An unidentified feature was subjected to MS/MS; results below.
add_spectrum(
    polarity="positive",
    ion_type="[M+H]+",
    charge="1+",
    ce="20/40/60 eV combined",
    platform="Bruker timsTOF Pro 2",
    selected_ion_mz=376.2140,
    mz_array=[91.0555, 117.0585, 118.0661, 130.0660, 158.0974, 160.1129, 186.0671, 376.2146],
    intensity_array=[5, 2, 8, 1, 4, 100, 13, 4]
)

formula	C22H25N5O
smiles	Cc1c(C(=O)N(C)Cc2ccccc2N2CCCC2)cnn1-c1ccccn1
